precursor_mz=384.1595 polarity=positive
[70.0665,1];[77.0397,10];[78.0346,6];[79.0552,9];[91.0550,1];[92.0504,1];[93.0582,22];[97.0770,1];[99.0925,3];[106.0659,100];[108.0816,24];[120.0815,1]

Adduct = [M+H]+
Formula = C20H22ClN5O
Fragments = 108.0816 C7H10N+, 106.0659 C7H8N+, 99.0925 C5H11N2+, 93.0582 C6H7N+, 79.0552 C6H7+, 78.0346 C5H4N+, 77.0397 C6H5+
Groups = tertiary amine, benzene ring, pyridine, piperazine, aryl chloride
Smiles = Cc1ncccc1CN1CCN(Cc2nc(-c3ccc(Cl)cc3)no2)CC1
Name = 1-{[3-(4-chlorophenyl)-1,2,4-oxadiazol-5-yl]methyl}-4-[(2-methylpyridin-3-yl)methyl]piperazine
Instrument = Bruker timsTOF Pro 2
Collision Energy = 60 eV
Ccs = 204.8
